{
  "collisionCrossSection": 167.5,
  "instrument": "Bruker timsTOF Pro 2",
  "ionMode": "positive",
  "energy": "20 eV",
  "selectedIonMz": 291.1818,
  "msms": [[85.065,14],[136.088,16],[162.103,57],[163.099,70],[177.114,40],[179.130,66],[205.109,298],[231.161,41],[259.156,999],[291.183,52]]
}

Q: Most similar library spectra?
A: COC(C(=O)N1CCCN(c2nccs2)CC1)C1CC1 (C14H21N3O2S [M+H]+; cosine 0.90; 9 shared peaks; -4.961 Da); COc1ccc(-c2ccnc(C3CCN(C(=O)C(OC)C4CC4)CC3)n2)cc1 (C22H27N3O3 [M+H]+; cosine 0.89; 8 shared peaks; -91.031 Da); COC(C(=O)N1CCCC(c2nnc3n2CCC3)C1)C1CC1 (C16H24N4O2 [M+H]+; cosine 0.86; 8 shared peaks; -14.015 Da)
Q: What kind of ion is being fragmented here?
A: [M+H]+
Q: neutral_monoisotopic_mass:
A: 290.1743
Q: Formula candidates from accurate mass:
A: C15H22N4O2 (+0.9 ppm), C13H27N2O3P (-4.8 ppm), C14H26O6 (+5.5 ppm); 11 CHNOPSFCl formulas within 10 ppm
Q: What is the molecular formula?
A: C15H22N4O2
Q: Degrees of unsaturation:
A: 7
Q: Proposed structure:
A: COC(C(=O)N1CCN(c2nccnc2C)CC1)C1CC1
Q: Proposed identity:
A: 2-cyclopropyl-2-methoxy-1-[4-(3-methylpyrazin-2-yl)piperazin-1-yl]ethan-1-one
